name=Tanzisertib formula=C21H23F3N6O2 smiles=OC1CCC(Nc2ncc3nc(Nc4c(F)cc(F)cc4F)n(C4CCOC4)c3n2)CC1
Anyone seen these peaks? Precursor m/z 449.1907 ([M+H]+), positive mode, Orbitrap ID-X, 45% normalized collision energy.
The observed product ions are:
(71.0490, 2)
(79.0541, 4)
(81.0697, 30)
(281.0760, 100)
(351.1176, 53)
(449.1895, 2)
